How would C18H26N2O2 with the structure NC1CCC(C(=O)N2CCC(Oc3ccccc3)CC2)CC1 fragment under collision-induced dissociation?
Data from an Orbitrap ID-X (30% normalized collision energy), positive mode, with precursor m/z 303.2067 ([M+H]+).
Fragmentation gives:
<mzs>81.0697 84.0806 109.0646 110.0599 126.0912 178.1224 192.1380 204.1017 286.1800</mzs>
<intensities>367 351 21 37 29 841 43 66 999</intensities>
<ion>"C6H9+" "C5H10N+" "C7H9O+" "C6H8NO+" "C7H12NO+" "C11H16NO+" "C12H18NO+" "C12H14NO2+" "C18H24NO2+"</ion>
